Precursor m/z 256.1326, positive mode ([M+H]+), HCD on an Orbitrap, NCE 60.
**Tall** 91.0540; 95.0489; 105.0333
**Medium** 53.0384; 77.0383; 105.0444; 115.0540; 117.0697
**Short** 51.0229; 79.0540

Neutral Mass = 255.1259
Precursor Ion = C16H18NO2+
Fragments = 105.0333 C7H5O+, 91.0540 C7H7+, 77.0383 C6H5+
Diagnostic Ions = 105.0333 = benzoyl, 91.0540 = benzyl/tropylium, 77.0383 = phenyl
Formula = C16H17NO2
Rdbe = 9
Class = Benzene and substituted derivatives / Phenethylamines
Groups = amide; alcohol; benzene ring
Smiles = O=C(NC(CO)Cc1ccccc1)c1ccccc1
Name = N-benzoylphenylalaninol
